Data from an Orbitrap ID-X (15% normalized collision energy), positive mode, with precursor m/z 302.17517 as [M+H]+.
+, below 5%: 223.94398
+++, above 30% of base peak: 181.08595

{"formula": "C18H23NO3", "fragments": "181.08595 C10H13O3+", "smiles": "COc1cc(OC)c(OC)cc1CNC(C)c1ccccc1"}
